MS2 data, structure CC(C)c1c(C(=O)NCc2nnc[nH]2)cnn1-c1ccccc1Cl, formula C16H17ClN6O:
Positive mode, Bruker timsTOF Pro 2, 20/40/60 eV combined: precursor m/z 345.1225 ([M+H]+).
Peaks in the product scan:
strong (>30%): 247.064 [C13H12ClN2O+]
medium (5-30%): 197.071 [C12H9N2O+] 231.032 [C12H8ClN2O+]
weak (<5%): 138.011 169.076 [C11H9N2+] 183.092 [C12H11N2+] 194.084 [C13H10N2+] 203.037 [C11H8ClN2+] 211.087 [C13H11N2O+] 232.039
CCS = 184.1
